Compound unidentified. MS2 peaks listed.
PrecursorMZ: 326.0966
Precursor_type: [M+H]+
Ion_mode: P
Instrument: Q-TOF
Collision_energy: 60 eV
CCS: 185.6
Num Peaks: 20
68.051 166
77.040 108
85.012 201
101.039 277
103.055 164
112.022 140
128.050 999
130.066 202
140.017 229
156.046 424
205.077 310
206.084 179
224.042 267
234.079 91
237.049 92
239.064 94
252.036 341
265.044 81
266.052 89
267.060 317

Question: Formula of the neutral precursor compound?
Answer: C17H15N3O2S
Question: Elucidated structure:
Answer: CNC(=O)c1ccc(C=Cc2nc(=O)c3c(C)csc3[nH]2)cc1
